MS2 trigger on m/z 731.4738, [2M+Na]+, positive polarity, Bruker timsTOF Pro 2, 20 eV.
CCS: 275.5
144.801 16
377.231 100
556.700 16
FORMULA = C21H30N4O
